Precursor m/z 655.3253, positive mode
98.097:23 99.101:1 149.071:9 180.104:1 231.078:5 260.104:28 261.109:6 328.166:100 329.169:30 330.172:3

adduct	[2M+H]+
formula	C18H21N3O3
fragments	328.166 C18H22N3O3+; 260.104 C13H14N3O3+; 231.078 C12H11N2O3+; 149.071 C8H9N2O+; 98.097 C6H12N+
smiles	C1C(=O)N(C2CCCC2)CC1C(=O)Nc1ccc2c(c1)C(=O)NC2
instrument	Bruker timsTOF Pro 2
collision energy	40 eV
ccs	253.0
